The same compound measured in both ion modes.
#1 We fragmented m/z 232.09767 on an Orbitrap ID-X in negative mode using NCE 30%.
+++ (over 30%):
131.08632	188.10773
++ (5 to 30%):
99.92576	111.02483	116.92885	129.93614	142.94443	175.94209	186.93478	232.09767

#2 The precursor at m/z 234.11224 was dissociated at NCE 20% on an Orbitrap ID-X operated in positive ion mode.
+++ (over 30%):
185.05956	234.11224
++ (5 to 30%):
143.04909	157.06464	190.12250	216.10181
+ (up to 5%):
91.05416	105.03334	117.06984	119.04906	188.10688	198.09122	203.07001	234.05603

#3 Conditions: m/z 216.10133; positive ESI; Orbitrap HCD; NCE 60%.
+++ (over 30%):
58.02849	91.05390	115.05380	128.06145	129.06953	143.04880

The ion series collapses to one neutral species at 233.1049 from 232.09767 as [M-H]-, 233.1050 from 234.11224 as [M+H]+, 233.1046 from 216.10133 as [M+H-H2O]+.
{"formula": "C13H15NO3", "fragments": "from the [M+H]+ precursor, 216.10181 C13H14NO2+; 190.12250 C12H16NO+; 185.05956 C12H9O2+; 157.06464 C11H9O+; 143.04909 C10H7O+", "class": "Organoheterocyclic compounds > Piperidines", "smiles": "CN1C(=O)CCC(C(=O)O)C1c1ccccc1"}
